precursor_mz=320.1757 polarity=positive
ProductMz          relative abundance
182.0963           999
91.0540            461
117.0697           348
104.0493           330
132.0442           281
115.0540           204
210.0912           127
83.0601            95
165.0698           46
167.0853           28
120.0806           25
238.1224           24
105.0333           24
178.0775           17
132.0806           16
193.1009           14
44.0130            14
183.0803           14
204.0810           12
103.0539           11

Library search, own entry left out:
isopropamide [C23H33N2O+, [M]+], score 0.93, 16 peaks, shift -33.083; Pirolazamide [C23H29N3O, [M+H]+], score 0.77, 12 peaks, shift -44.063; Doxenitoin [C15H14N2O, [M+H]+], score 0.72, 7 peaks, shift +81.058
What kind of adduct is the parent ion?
[M+H]+
Determine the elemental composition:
C20H21N3O
Annotate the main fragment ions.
210.0912 C14H12NO+, 182.0963 C13H12N+, 132.0442 C8H6NO+, 104.0493 C7H6N+, 83.0601 C4H7N2+
Class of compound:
Benzene and substituted derivatives / Diphenylmethanes
Can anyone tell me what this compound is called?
Imidafenacin
Predicted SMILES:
Cc1nccn1CCC(C(N)=O)(c1ccccc1)c1ccccc1
MS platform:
Orbitrap ID-X
CE:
NCE 60%
